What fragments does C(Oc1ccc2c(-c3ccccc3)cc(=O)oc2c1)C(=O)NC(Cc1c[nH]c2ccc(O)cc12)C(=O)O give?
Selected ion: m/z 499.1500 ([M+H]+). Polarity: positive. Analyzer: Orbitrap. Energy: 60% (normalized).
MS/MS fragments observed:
S [> 30 %]: 146.0600
M [5–30 %]: 158.0600	160.0757	162.0550	174.0789	186.0550	187.0866	239.0701
